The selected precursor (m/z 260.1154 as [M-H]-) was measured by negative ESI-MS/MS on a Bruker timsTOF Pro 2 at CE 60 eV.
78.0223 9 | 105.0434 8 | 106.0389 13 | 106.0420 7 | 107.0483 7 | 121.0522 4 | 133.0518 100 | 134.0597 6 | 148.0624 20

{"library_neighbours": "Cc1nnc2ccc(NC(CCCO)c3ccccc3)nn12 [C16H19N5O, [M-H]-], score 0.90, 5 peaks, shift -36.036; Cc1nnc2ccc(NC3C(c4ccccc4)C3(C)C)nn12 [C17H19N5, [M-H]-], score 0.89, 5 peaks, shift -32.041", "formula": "C12H15N5O2", "fragments": "148.0624 C6H6N5-; 133.0518 C6H5N4-; 121.0522 C5H5N4-", "groups": "carboxylic acid; piperidine", "smiles": "Cc1nc2ccc(N3CCCC(C(=O)O)C3)nn2n1"}
